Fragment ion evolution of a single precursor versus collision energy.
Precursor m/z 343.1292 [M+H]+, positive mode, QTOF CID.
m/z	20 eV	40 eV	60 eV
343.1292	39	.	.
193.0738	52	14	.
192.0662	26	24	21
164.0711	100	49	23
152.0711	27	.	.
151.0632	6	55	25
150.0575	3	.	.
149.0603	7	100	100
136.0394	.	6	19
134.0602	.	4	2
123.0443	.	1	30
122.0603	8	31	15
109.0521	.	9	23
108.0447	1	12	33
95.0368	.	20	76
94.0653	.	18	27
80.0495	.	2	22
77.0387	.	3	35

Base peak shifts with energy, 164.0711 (C9H10NO2+) first, then 149.0603 (C9H9O2+) at the top of the ramp.
{"fragments": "192.0662 C10H10NO3+; 164.0711 C9H10NO2+; 152.0711 C8H10NO2+; 151.0632 C8H9NO2+; 149.0603 C9H9O2+; 136.0394 C7H6NO2+; 123.0443 C7H7O2+; 122.0603 C7H8NO+", "formula": "C18H18N2O5", "smiles": "c1(NC(C)=O)ccc(OCC(=O)Nc2ccc3c(c2)OCCO3)cc1"}
